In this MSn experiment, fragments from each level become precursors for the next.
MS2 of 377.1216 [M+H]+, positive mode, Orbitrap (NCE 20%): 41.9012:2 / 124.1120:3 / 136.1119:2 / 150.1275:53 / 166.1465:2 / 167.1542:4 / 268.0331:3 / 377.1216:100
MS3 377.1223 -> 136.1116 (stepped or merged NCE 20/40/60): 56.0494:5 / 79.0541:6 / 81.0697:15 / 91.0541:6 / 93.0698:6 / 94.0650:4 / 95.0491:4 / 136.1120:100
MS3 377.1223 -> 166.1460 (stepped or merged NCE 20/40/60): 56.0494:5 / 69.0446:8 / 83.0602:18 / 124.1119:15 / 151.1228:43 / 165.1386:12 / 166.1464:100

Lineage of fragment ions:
C19H26BrN2O+ -(C10H12BrNO)-> C9H14N+
C19H26BrN2O+ -(C9H8BrO)-> C10H18N2+
1. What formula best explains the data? C19H25BrN2O
2. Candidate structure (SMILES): O=C(CCc1ccccc1Br)N1CC(N2CC3CCCC3C2)C1
